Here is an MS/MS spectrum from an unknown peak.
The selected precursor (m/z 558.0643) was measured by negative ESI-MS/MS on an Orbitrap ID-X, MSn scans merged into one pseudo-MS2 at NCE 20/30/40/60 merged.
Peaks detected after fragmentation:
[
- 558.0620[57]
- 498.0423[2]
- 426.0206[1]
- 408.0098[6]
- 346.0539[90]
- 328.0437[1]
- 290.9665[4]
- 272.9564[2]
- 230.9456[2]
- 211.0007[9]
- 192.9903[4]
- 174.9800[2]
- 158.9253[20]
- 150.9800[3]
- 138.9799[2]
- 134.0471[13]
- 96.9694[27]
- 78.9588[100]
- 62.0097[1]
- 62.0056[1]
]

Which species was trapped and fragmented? [M-H]-. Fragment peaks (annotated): 211.0007 C5H8O7P-; 192.9903 C5H6O6P-; 158.9253 HO6P2-; 150.9800 C3H4O5P-; 134.0471 C5H4N5-; 96.9694 H2O4P-; 78.9588 O3P-. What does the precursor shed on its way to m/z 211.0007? C10H14N5O7P. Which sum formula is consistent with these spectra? C15H23N5O14P2. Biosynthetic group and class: Carbohydrates; Nucleosides. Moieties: aldehyde; alcohol; phosphate; imidazole; pyrimidine. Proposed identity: Adenosine 5'-diphosphoribose. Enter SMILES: Nc1ncnc2c1ncn2C1OC(COP(=O)(O)OP(=O)(O)OCC(O)C(O)C(O)C=O)C(O)C1O.
